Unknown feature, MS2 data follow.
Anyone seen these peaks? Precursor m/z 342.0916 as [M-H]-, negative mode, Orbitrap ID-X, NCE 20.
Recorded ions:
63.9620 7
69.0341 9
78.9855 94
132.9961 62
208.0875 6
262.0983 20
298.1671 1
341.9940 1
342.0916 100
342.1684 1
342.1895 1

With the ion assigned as [M-H]-, the free molecule has mass 342.0916 + 1.0073 = 343.0989.
39 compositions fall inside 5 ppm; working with C17H17N3O3S (-0.5 ppm; RDBE 11).
Which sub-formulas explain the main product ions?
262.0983 C16H12N3O-, loss of CH4O2S
208.0875 C13H10N3-, loss of C4H6O3S
132.9961 C4H5O3S-, loss of C13H11N3
78.9855 CH3O2S-, loss of C16H13N3O
63.9620 O2S-, loss of C17H16N3O
Fragment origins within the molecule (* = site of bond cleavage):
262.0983 *CCC(=O)Nc1ccc(-n2cnc3ccccc32)cc1
208.0875 *Nc1ccc(-n2cnc3ccccc32)cc1
132.9961 *C(=O)CCS(C)(=O)=O
78.9855 *S(C)(=O)=O
Best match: CS(=O)(=O)CCC(=O)Nc1ccc(-n2cnc3ccccc32)cc1 [C17H17N3O3S]
